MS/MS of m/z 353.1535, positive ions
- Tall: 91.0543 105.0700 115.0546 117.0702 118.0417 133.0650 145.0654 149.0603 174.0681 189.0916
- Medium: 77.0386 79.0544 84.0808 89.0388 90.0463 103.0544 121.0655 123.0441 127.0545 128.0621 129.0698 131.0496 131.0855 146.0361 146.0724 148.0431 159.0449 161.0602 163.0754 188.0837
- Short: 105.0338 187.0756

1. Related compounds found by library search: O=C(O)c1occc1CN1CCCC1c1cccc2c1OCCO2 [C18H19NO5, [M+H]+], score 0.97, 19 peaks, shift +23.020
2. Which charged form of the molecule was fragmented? [M+H]+
3. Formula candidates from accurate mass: C17H24N2O4S (+1.5 ppm), C9H24Cl2F2N8 (-1.9 ppm), C18H25O5P (+6.4 ppm); 69 CHNOPSFCl formulas within 10 ppm
4. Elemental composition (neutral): C17H24N2O4S
5. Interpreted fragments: 189.0916 C12H13O2+, 174.0681 C11H10O2+, 149.0603 C9H9O2+, 118.0417 C8H6O+, 117.0702 C9H9+, 115.0546 C9H7+, 105.0700 C8H9+, 91.0543 C7H7+
6. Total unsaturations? 7
7. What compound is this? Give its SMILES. O=S1(=O)CCCN1CCN1CCCC1c1cccc2c1OCCO2
8. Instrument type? Bruker timsTOF Pro 2
9. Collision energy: 60 eV
10. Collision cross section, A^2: 172.7
